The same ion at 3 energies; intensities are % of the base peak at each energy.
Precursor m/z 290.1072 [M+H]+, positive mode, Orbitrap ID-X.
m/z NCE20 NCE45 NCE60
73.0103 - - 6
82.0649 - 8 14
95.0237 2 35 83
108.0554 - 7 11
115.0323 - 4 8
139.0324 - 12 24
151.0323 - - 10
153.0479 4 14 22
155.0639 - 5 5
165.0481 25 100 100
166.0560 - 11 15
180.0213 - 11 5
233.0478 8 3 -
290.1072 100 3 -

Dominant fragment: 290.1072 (C13H16N5OS+) at low energy, 165.0481 (C8H9N2S+) at high energy.
What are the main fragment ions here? 166.0560 C8H10N2S+; 165.0481 C8H9N2S+; 153.0479 C7H9N2S+; 139.0324 C6H7N2S+; 108.0554 C5H6N3+; 95.0237 C4H3N2O+
Determine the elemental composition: C13H15N5OS
Suggested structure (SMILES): Cc1cn2c(CN(C)C(=O)c3cn[nH]c3)c(C)nc2s1
